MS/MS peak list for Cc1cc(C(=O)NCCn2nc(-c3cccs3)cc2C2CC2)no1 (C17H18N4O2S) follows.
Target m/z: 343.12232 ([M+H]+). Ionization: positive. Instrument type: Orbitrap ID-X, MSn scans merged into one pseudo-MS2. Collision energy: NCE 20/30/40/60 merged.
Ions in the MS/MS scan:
s 30-100% | 109.03943 [C5H5N2O+]	128.03399	153.06568 [C7H9N2O2+]	191.06364 [C10H11N2S+]	343.12188 [C17H19N4O2S+]
m 5-30% | 43.01786 [C2H3O+]	45.03347	91.05404	110.02351 [C5H4NO2+]	163.03228 [C8H7N2S+]
w 0-5% | 54.03379 [C3H4N+]	68.04929 [C4H6N+]	70.02852 [C3H4NO+]	97.01047	135.02607	150.02444 [C7H6N2S+]
